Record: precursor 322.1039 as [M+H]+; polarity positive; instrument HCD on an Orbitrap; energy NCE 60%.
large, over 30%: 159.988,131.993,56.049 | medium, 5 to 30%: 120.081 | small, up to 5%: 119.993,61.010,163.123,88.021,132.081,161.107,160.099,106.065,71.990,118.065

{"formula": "C15H19N3OS2", "rdbe": "8", "name": "2-(4,5-dihydro-1,3-thiazol-2-ylsulfanyl)-1-(4-phenylpiperazin-1-yl)ethanone", "smiles": "c1ccccc1N1CCN(C(=O)CSC2=NCCS2)CC1"}
